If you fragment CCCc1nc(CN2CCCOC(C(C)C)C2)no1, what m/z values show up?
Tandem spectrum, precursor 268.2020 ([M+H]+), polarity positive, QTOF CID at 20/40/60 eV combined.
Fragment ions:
100.076 [14]
112.113 [16]
114.128 [3]
128.108 [4]
156.139 [100]
168.114 [2]
268.203 [13]
